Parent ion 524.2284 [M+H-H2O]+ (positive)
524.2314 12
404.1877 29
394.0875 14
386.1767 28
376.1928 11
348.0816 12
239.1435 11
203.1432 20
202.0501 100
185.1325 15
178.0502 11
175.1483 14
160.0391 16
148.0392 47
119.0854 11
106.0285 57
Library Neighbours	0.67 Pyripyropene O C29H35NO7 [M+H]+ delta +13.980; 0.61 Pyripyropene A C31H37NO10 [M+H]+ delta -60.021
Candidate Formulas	C29H35NO9 (+0.9 ppm), C30H31N5O5 (-1.5 ppm), C18H42F2N5O5PS2 (-3.0 ppm); 177 CHNOPSFCl formulas within 5 ppm
Formula	C29H35NO9
Class	Steroid lactones
Smiles	CC(=O)OCC1(C)C(OC(C)=O)CCC2(C)C1CC(O)C1(C)Oc3cc(-c4cccnc4)oc(=O)c3C(O)C21
Name	7-deacetylpyripyropene A
Reported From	Neosartorya pseudofischeri, Aspergillus fumigatus and 1 more
Instrument	Orbitrap ID-X
Collision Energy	stepped or merged NCE 20/30/60
